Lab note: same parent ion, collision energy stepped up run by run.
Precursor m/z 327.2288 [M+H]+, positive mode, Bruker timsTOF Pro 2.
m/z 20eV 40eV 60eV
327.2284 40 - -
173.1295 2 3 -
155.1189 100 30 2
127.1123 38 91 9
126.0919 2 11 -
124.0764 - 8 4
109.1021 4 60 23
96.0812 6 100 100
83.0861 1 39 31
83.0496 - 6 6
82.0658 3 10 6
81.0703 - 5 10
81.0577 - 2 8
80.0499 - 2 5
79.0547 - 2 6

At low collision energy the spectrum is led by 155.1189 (C8H15N2O+); at high energy, 96.0812 (C6H10N+) takes over.
FRAGMENTS	155.1189 C8H15N2O+, 127.1123 C8H15O+, 126.0919 C7H12NO+, 109.1021 C8H13+, 96.0812 C6H10N+, 83.0861 C6H11+
FORMULA	C17H30N2O4
SMILES	CNC(=O)CC1(O)CCCN(C(=O)C(C)(C)C2CCOCC2)C1
NAME	2-{3-hydroxy-1-[2-methyl-2-(oxan-4-yl)propanoyl]piperidin-3-yl}-N-methylacetamide
